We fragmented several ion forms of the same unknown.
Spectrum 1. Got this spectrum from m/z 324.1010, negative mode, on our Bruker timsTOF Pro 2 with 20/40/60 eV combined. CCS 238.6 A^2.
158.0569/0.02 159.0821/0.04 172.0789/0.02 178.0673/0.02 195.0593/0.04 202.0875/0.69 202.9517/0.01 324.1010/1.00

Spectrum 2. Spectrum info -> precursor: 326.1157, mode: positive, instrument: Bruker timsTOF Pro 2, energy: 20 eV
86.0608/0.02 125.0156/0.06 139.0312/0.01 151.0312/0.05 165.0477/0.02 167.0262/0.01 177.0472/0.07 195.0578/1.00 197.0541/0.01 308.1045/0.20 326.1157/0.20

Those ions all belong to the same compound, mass 325.1083 from 324.1010 as [M-H]-, 325.1084 from 326.1157 as [M+H]+.
Formula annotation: C16H20ClNO4. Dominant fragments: from the [M-H]- precursor, 202.0875 C12H12NO2-, 195.0593 C11H12ClO-, 159.0821 C11H11O-. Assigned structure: CC(CNC(=O)C1(c2ccccc2Cl)CCOCC1)C(=O)O.
